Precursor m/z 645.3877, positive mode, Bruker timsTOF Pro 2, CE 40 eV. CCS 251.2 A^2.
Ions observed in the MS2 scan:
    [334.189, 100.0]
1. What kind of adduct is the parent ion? [2M+Na]+
2. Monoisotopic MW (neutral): 311.1998
3. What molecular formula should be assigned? C19H25N3O
4. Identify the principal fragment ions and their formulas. 334.189 C19H25N3NaO+
